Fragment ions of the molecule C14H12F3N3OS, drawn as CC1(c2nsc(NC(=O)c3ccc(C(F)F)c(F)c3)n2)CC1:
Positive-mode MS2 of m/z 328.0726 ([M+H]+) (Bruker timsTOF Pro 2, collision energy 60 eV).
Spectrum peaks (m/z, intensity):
95.0300 49
125.0202 65
145.0264 999
173.0244 242
176.9986 22
CCS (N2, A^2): 174.1
